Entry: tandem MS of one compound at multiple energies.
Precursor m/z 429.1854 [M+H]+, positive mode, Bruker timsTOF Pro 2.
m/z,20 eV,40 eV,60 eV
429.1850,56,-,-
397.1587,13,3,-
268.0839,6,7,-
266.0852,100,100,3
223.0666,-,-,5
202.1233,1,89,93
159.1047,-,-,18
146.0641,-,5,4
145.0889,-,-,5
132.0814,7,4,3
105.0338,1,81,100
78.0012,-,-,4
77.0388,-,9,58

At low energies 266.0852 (C13H16NO3S+) dominates the spectrum; 105.0338 (C7H5O+) does so at high energies.
1. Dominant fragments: 397.1587 C22H25N2O3S+; 266.0852 C13H16NO3S+; 105.0338 C7H5O+; 77.0388 C6H5+
2. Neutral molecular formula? C23H28N2O4S
3. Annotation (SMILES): COC1Cc2ccccc2N(C(=O)c2ccc(S(=O)(=O)N3CCCCC3C)cc2)C1
